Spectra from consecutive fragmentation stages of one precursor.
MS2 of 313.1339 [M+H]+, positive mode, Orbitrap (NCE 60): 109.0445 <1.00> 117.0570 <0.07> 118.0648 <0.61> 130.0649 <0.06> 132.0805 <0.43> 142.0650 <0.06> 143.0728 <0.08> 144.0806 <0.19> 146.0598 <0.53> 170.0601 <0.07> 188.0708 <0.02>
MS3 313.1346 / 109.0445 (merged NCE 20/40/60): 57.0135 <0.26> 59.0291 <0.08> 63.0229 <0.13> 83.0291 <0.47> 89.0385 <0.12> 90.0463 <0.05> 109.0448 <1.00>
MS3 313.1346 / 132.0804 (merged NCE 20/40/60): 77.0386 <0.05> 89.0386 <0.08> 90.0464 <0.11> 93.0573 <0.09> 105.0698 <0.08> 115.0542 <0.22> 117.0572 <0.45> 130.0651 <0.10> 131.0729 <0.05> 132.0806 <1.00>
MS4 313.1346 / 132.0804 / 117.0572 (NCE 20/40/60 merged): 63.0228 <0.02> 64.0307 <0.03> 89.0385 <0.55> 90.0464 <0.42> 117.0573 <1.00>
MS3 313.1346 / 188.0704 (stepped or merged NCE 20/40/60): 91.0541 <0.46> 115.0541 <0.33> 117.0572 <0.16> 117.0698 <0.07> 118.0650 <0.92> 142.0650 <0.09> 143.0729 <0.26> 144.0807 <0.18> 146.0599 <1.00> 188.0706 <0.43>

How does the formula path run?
C18H18FN2O2+, minus C11H12N2O2 gives C7H6F+
C18H18FN2O2+, minus C9H8FNO2 gives C9H10N+, minus CH3 gives C8H7N+
C18H18FN2O2+, minus C7H8FN gives C11H10NO2+
Suggest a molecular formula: C18H17FN2O2. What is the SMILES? C(c1c[nH]c2ccccc12)C(NCc1ccccc1F)C(=O)O. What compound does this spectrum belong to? N-(2-fluorobenzyl)tryptophan.
